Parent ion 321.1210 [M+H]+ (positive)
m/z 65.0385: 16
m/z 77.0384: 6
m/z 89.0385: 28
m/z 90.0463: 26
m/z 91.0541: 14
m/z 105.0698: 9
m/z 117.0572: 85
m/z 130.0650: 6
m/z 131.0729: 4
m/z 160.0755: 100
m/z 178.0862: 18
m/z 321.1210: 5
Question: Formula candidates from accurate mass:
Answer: C17H15F3N2O (+0.2 ppm), C16H26Cl2S (+1.6 ppm), C19H19ClF2 (-1.9 ppm), C14H25ClN2S2 (-3.3 ppm); 29 CHNOPSFCl formulas within 5 ppm
Question: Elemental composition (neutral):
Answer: C17H15F3N2O
Question: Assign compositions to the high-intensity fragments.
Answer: 160.0755 C10H10NO+, 130.0650 C9H8N+, 117.0572 C8H7N+, 89.0385 C7H5+, 77.0384 C6H5+
Question: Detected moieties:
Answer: lactam; aniline nitrogen; benzene ring; trifluoromethyl
Question: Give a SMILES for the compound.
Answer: CC1(C)Nc2ccccc2C(=O)N1c1cccc(C(F)(F)F)c1
Question: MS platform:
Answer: Orbitrap ID-X, MSn scans merged into one pseudo-MS2
Question: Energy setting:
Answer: merged NCE 20/30/40/60
